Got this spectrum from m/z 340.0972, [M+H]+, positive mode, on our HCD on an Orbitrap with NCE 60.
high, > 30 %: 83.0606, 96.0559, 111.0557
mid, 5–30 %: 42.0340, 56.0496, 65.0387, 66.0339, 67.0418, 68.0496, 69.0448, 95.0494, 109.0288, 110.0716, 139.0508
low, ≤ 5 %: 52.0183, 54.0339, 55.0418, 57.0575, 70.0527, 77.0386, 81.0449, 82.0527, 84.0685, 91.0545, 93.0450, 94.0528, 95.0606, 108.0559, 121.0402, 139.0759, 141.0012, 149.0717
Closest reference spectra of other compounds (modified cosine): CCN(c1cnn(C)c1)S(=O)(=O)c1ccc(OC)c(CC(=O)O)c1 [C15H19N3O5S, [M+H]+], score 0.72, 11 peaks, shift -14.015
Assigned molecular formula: C14H17N3O5S
Can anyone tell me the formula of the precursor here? C14H18N3O5S+
Note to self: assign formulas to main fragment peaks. 111.0557 C5H7N2O+, 110.0716 C5H8N3+, 96.0559 C4H6N3+, 83.0606 C4H7N2+, 69.0448 C3H5N2+
Structure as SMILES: CCOc1ccc(S(=O)(=O)NC(C(=O)O)c2cnn(C)c2)cc1
